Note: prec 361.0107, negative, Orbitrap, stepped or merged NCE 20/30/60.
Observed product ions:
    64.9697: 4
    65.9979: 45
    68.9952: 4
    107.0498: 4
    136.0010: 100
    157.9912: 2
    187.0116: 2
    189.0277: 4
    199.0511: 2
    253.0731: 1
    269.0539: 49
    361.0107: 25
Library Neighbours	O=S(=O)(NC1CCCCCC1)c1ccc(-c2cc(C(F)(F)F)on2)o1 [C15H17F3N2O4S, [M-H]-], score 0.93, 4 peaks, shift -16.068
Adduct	[M-H]-
Candidate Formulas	C12H20Cl2O4S2 (-0.1 ppm), C16H14ClF3S2 (+0.6 ppm), C13H9F3N2O5S (-1.2 ppm), C16H11O8P (-3.3 ppm); 85 CHNOPSFCl formulas within 5 ppm
Formula	C13H9F3N2O5S
Fragments	136.0010 C4HF3NO-; 68.9952 CF3-; 65.9979 C3NO-
Smiles	O=S(=O)(NCc1ccco1)c1ccc(-c2cc(C(F)(F)F)on2)o1
Name	N-[(FURAN-2-YL)METHYL]-5-[5-(TRIFLUOROMETHYL)-1,2-OXAZOL-3-YL]FURAN-2-SULFONAMIDE
